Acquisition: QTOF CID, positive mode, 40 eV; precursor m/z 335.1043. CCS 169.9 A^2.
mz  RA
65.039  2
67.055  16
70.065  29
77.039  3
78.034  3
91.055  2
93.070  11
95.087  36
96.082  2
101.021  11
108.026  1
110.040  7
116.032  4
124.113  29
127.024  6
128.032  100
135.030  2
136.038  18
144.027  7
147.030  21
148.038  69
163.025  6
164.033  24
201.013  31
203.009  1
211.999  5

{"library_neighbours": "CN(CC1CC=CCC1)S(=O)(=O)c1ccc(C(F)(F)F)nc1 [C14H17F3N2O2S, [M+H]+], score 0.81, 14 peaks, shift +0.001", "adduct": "[M+H]+", "neutral_mass": "334.0963", "formula": "C14H17F3N2O2S", "fragments": "201.013 C7H6FN2O2S+; 148.038 C6H5F3N+; 95.087 C7H11+", "groups": "sulfonamide; pyridine; trifluoromethyl", "name": "N-[(cyclohex-3-en-1-yl)methyl]-N-methyl-2-(trifluoromethyl)pyridine-3-sulfonamide", "smiles": "CN(CC1CC=CCC1)S(=O)(=O)c1cccnc1C(F)(F)F"}
